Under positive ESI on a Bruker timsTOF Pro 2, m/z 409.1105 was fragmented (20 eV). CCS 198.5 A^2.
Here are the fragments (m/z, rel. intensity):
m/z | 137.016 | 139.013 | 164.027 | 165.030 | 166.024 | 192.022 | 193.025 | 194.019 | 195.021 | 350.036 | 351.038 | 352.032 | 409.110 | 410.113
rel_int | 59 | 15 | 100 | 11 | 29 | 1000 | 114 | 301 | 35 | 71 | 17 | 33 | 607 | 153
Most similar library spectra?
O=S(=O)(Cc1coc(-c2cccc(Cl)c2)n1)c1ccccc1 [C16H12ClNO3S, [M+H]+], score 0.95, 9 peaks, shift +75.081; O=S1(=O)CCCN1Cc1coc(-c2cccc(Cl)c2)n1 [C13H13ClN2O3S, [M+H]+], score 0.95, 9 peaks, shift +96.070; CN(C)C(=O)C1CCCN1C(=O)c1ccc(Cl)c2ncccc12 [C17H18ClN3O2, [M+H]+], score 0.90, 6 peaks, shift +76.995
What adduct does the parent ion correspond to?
[M+H]+
Chemical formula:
C18H21ClN4O3S
Annotated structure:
CCN(C)S(=O)(=O)c1c(C)nn(Cc2coc(-c3ccc(Cl)cc3)n2)c1C
